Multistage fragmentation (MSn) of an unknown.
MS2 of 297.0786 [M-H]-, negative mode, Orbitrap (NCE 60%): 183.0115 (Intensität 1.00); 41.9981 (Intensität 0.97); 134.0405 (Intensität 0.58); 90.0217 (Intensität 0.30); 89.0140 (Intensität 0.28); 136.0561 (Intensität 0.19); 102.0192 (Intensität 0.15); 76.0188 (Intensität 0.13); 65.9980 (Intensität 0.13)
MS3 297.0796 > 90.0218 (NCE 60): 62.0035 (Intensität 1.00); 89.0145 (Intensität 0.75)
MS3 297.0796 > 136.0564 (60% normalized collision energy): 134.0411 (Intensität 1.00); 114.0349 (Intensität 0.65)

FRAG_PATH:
C15H10FN4O2- -(C7H3N3O2)-> C8H7FN-
FORMULA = C15H11FN4O2
SMILES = O=C(c1ccc2n[nH]c(=O)n2c1)N1CCc2cc(F)ccc21
